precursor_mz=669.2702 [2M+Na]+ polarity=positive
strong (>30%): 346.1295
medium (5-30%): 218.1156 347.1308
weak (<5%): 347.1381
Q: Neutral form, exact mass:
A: 323.1401
Q: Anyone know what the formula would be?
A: C16H22ClN3O2
Q: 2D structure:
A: CC(NC(=O)CC1CCCCC1)C(=O)Nc1ncccc1Cl
Q: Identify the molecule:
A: N-(3-chloropyridin-2-yl)-2-(2-cyclohexylacetamido)propanamide
Q: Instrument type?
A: Bruker timsTOF Pro 2
Q: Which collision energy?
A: 60 eV
Q: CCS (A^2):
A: 254.3
